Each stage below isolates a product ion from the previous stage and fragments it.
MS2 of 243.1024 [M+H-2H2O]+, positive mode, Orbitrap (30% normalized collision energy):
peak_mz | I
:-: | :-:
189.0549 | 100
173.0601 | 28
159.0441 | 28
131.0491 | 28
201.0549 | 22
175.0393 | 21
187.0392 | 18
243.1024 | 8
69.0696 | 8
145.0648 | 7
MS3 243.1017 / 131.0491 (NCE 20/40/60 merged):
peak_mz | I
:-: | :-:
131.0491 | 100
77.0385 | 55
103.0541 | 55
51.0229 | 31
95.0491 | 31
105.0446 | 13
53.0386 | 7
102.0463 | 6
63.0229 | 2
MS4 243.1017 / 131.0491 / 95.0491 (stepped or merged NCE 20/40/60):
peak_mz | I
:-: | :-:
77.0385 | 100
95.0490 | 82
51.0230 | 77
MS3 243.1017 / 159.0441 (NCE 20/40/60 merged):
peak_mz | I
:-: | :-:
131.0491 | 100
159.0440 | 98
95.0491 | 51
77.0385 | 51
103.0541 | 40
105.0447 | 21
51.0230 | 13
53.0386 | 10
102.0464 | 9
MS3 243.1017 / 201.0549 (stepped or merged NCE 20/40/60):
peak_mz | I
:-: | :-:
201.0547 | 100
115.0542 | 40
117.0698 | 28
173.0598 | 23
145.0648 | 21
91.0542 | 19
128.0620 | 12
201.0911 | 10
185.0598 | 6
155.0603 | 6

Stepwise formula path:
C15H15O3+, minus C6H8O2 gives C9H7O+, minus C3 gives C6H7O+
C15H15O3+, minus C5H8O gives C10H7O2+
C15H15O3+, minus C3H6 gives C12H9O3+
Question: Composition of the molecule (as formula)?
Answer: C15H18O5
Question: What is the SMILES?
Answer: COc1ccc2ccc(=O)oc2c1CC(O)C(C)(C)O
Question: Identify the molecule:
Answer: Meranzin
